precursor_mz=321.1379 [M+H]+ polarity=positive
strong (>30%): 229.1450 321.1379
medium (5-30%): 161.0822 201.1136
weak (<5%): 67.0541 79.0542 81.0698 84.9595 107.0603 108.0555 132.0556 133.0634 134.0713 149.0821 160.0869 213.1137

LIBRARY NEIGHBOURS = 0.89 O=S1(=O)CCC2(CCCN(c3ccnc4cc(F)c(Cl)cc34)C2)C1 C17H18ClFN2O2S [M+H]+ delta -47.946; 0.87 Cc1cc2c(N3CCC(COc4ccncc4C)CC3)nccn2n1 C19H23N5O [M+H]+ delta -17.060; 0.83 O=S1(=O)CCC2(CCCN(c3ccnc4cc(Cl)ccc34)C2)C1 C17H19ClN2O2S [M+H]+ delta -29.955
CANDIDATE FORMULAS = C15H20N4O2S (-0.2 ppm), C10H23F2N2O5P (-2.0 ppm), C23H16N2 (-2.3 ppm); 23 CHNOPSFCl formulas within 5 ppm
FORMULA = C15H20N4O2S
SMILES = Cc1nc(N2CCCC3(CCS(=O)(=O)C3)C2)c2cc[nH]c2n1
INSTRUMENT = Orbitrap ID-X, MSn scans merged into one pseudo-MS2
COLLISION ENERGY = merged NCE 15/20/40/60
